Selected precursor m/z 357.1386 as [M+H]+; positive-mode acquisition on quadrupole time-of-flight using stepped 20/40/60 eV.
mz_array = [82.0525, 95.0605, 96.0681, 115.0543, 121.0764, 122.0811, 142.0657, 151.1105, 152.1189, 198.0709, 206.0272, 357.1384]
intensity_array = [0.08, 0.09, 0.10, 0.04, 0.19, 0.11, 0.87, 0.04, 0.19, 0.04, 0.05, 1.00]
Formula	C18H20N4O2S
Smiles	O=S(=O)(Cc1cccc2cccnc12)NCC1CCc2nccn2C1
